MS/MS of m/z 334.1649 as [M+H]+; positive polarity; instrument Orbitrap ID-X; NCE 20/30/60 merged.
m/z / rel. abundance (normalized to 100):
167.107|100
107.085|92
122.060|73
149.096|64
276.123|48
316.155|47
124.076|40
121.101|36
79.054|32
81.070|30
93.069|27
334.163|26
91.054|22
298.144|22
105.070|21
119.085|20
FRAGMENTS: 167.107 C10H15O2+, 122.060 C7H8NO+, 107.085 C8H11+
FORMULA: C18H23NO5
SMILES: COc1ccc(NC(=O)C2CC(=O)OC23CCOC(C)(C)C3)cc1
